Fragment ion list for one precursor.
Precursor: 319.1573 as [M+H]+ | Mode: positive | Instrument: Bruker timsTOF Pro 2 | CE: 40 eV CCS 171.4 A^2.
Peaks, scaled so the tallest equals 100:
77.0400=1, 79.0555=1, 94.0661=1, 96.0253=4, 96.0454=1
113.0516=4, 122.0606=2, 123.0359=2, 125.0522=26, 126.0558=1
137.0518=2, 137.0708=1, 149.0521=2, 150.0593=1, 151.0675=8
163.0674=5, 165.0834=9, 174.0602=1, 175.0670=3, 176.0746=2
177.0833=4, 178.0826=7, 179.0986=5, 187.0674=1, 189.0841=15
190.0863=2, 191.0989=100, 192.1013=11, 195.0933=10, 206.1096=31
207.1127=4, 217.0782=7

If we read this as [M+H]+, the neutral should be 319.1573 - 1.0073 = 318.1500 Da.
Of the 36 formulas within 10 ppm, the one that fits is C16H19FN4O2 (+2.6 ppm, RDBE 9).
My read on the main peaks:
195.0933 C10H12FN2O+, loss of C6H8N2O
191.0989 C11H12FN2+, loss of C5H8N2O2
189.0841 C11H10FN2+, loss of C5H10N2O2
165.0834 C9H10FN2+, loss of C7H10N2O2
163.0674 C9H8FN2+, loss of C7H12N2O2
151.0675 C8H8FN2+, loss of C8H12N2O2
125.0522 C6H6FN2+, loss of C10H14N2O2
Fragment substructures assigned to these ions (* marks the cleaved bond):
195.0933 *C1(O)CCCN(c2ccc(F)cn2)C1
191.0989 *CC1(*)CCCN(c2ccc(F)cn2)C1
189.0841 *CC1(*)CCCN(c2ccc(F)cn2)C1
165.0834 *CCCN(C*)c1ccc(F)cn1
This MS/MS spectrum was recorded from OC1(Cc2nc(C3CC3)no2)CCCN(c2ccc(F)cn2)C1, which has the formula C16H19FN4O2.
Stereo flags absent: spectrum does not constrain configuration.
